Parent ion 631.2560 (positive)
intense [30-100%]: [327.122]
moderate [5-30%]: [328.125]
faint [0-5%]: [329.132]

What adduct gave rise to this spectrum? [2M+Na]+
Best-fit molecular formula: C15H17FN4O2
Top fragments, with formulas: 327.122 C15H17FN4NaO2+
Instrument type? Bruker timsTOF Pro 2
Collision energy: 20 eV
Collision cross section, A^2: 248.6
